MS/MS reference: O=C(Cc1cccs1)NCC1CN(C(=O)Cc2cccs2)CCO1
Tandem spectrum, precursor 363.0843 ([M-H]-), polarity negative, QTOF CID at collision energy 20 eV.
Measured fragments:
97.0120 <0.23> C5H5S-
122.9903 <0.20> C6H3OS-
140.0166 <0.07> C6H6NOS-
141.0017 <0.05>
184.0446 <0.04> C8H10NO2S-
222.0600 <0.05> C11H12NO2S-
239.0861 <1.00> C11H15N2O2S-
265.0658 <0.16> C12H13N2O3S-
363.0844 <0.41> C17H19N2O3S2-
CCS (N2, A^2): 182.4
